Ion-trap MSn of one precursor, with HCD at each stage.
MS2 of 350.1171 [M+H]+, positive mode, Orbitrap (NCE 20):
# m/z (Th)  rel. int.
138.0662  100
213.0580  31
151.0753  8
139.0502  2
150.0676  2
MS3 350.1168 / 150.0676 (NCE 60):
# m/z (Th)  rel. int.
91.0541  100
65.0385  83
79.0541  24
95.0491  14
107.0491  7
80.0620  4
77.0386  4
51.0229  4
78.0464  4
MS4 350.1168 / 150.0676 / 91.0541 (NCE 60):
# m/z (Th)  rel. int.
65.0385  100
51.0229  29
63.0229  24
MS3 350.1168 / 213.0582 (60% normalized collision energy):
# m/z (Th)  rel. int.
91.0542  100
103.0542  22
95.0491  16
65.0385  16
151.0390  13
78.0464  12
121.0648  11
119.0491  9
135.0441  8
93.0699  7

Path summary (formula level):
C16H20N3O4S+, minus C6H7N3O gives C10H13O3S+
Formula	C16H19N3O4S
Smiles	COc1cc(C(C)NC(=O)c2ccc(C)nn2)ccc1S(C)(=O)=O
